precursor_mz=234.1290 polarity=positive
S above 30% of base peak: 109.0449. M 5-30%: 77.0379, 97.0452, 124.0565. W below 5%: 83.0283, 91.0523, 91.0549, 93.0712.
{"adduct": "[M+H-NH3]+", "formula": "C14H19FN2O", "fragments": "124.0565 C7H7FN+, 109.0449 C7H6F+, 97.0452 C6H6F+", "groups": "amide, secondary amine, benzene ring, aryl fluoride", "smiles": "NC(=O)C1CCCCC1NCc1ccccc1F", "name": "2-{[(2-fluorophenyl)methyl]amino}cyclohexane-1-carboxamide", "instrument": "Bruker timsTOF Pro 2", "collision_energy": "40 eV", "ccs": "150.6"}
